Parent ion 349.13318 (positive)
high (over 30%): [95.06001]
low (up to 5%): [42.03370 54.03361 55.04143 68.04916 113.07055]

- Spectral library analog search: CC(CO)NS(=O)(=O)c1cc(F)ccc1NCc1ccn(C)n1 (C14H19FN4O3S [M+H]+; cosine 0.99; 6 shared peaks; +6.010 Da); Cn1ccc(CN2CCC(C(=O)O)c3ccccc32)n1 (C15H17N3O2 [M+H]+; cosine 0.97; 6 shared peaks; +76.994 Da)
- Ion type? [M+H]+
- What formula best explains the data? C16H20N4O3S
- Which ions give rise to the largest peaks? 95.06001 C5H7N2+, 55.04143 C3H5N+
- Which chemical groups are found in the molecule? lactam, sulfonamide, benzene ring, pyrazole
- SMILES: N(Cc1ccn(C)n1)S(=O)(=O)c1ccc2c(c1)C(C)(C)CC(=O)N2
- MS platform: Orbitrap ID-X
- Energy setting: NCE 60
